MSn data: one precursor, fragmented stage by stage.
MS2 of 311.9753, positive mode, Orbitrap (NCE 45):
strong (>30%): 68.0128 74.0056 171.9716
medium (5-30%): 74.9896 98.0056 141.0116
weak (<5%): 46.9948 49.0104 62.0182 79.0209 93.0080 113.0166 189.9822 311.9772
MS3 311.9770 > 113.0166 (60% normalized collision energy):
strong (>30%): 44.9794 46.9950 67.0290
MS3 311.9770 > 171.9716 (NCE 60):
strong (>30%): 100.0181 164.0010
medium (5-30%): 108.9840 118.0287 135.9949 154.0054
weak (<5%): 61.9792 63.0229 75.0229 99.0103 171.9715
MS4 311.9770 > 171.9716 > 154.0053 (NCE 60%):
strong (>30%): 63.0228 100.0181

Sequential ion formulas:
C12H8Cl2N3OS+ -(C8H3Cl2NO)-> C4H5N2S+
Question: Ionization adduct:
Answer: [M+H]+
Question: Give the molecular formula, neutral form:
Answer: C12H7Cl2N3OS
Question: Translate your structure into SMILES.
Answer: Clc1cc(Cl)ccc1-c1nc(SC)c(C#N)c(=O)[nH]1
Question: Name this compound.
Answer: 2-(2,4-dichlorophenyl)-4-hydroxy-6-(methylsulfanyl)-5-pyrimidinecarbonitrile
